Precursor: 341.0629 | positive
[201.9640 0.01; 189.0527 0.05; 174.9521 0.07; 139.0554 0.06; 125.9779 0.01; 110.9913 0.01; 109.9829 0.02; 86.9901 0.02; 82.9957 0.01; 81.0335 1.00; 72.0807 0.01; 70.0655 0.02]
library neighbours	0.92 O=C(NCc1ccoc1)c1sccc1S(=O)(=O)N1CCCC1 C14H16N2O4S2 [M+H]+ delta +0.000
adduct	[M+H]+
formula	C14H16N2O4S2
precursor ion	C14H17N2O4S2+
rdbe	8
smiles	c1csc(C(=O)NCc2ccco2)c1S(=O)(=O)N1CCCC1
instrument	Bruker timsTOF Pro 2
collision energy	60 eV
ccs	172.7
